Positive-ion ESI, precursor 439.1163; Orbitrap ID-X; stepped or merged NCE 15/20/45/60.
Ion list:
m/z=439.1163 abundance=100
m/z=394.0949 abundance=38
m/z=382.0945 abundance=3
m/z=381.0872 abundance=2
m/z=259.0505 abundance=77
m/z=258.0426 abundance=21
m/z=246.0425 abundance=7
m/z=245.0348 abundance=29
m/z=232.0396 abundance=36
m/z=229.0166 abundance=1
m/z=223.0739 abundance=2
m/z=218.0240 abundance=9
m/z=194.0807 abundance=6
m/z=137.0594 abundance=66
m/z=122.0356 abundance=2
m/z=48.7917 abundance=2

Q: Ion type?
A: [M+H]+
Q: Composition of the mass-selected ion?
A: C22H20ClN4O4+
Q: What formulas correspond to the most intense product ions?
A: 394.0949 C21H17ClN3O3+; 258.0426 C13H9ClN3O+; 246.0425 C12H9ClN3O+; 194.0807 C10H12NO3+; 137.0594 C8H9O2+
Q: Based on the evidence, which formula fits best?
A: C22H19ClN4O4
Q: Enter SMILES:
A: COc1cc(CNc2ccc(Cl)c(-c3nc4ncccc4o3)c2)ccc1OCC(N)=O
